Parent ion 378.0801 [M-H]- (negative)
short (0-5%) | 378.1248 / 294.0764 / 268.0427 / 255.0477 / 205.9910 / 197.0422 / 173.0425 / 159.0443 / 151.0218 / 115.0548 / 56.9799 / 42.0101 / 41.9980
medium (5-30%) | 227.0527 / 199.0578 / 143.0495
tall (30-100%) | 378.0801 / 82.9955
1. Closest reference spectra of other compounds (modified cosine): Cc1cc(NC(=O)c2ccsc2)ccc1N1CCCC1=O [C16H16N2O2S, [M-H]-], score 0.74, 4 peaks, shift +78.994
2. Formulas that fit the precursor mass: C19H19F2NOS2 (-0.6 ppm), C21H17NO4S (-1.2 ppm), C15H20Cl2FN3O3 (+2.1 ppm), C11H13ClF3N9O (-2.6 ppm), C12H17N3O11 (+2.8 ppm); 72 CHNOPSFCl formulas within 5 ppm
3. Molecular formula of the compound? C21H17NO4S
4. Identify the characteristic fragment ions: 41.9980 = cyanate
5. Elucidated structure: Cc1ccc(C(O)=C2C(=O)C(=O)N(Cc3ccco3)C2c2cccs2)cc1
6. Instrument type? Orbitrap ID-X
7. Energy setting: NCE 20/45/60 merged
